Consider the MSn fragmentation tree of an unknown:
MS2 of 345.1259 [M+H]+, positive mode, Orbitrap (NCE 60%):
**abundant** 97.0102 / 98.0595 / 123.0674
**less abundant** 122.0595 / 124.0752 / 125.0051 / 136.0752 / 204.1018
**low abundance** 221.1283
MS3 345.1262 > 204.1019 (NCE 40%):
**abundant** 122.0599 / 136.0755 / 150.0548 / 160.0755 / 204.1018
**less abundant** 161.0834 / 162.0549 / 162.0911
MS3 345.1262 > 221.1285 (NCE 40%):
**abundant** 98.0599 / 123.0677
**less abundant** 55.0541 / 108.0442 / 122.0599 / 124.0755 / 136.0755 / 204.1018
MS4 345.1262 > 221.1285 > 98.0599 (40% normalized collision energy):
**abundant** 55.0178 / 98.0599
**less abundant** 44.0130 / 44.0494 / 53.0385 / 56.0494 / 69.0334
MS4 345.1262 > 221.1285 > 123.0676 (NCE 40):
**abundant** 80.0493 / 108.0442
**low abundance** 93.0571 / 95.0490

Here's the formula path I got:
C18H21N2O3S+ -(C6H7NOS)-> C12H14NO2+
C18H21N2O3S+ -(C6H4OS)-> C12H17N2O2+ -(C7H9NO)-> C5H8NO+
C18H21N2O3S+ -(C6H4OS)-> C12H17N2O2+ -(C5H8NO)-> C7H9NO+
1. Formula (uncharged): C18H20N2O3S
2. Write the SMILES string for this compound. COc1ccc(N2CC(CNC(=O)Cc3cccs3)CC2=O)cc1
